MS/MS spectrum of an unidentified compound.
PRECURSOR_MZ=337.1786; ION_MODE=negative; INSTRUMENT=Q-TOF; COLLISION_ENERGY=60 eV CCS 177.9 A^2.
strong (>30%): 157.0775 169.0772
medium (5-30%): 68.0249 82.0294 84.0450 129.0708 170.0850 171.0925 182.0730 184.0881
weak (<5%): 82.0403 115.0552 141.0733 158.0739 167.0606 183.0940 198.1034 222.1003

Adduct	[M-H]-
Formula	C18H22N6O
Groups	alcohol, tertiary amine, benzene ring, pyrrolidine, pyrazole
Smiles	Cc1cccc(-c2[nH]ncc2CN2CCC(O)(Cn3ccnn3)C2)c1
